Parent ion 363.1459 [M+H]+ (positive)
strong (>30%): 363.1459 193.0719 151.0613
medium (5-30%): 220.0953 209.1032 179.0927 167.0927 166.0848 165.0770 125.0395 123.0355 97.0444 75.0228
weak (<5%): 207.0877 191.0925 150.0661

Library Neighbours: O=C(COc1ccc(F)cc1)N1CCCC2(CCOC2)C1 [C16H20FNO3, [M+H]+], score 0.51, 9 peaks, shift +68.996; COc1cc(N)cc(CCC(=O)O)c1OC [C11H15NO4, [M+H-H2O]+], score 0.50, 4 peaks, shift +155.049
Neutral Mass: 362.1390
Formula: C17H19FN4O4
Precursor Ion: C17H20FN4O4+
Fragments: 209.1032 C9H13N4O2+, 193.0719 C8H9N4O2+, 167.0927 C7H11N4O+, 165.0770 C7H9N4O+, 151.0613 C6H7N4O+
Smiles: Cn1ncc(NC(=O)COc2ccc(F)cc2)c(N2CCOCC2)c1=O
Instrument: Orbitrap ID-X, MSn scans merged into one pseudo-MS2
Collision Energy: merged NCE 20/40/45/60
